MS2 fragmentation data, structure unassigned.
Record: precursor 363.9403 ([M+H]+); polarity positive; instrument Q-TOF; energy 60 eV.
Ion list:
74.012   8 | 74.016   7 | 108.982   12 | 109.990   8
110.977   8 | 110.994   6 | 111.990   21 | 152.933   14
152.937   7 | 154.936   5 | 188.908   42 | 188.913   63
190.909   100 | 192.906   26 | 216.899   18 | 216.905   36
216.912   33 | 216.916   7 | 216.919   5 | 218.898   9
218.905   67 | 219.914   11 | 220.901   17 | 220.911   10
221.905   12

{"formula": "C12H11BrClNO3S", "smiles": "O=C(NC1(C(=O)O)CCSC1)c1ccc(Br)cc1Cl"}
